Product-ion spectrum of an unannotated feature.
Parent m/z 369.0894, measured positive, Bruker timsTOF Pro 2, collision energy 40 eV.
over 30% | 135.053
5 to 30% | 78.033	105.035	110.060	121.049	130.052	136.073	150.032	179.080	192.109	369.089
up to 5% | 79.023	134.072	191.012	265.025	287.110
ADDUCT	[M+Na]+
FRAGMENTS	191.012 C5H7N2O4S+; 136.073 C6H11NNaO+; 135.053 C5H8N2NaO+; 110.060 C6H8NO+; 78.033 C5H4N+
FORMULA	C14H19FN2O5S
RDBE	6
GROUPS	amide, methoxy, sulfonamide, benzene ring, pyrrolidine, aryl fluoride
SMILES	COCC1(C(N)=O)CCCN1S(=O)(=O)c1ccc(F)c(OC)c1
